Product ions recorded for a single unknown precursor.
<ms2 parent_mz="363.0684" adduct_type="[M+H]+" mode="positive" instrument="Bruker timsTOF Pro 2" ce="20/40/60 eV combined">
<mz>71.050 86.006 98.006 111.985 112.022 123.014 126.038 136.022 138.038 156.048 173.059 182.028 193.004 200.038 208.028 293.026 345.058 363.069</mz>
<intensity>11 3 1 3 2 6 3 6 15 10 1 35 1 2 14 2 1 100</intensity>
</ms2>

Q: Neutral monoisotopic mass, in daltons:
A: 362.0604
Q: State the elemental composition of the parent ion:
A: C16H16ClN4O2S+
Q: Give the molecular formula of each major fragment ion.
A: 208.028 C9H7ClN3O+, 182.028 C8H8NO2S+, 138.038 C7H8NS+
Q: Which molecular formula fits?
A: C16H15ClN4O2S
Q: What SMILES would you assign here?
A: Cn1c(NC(=O)c2csc(C3CCCO3)n2)nc2cccc(Cl)c21
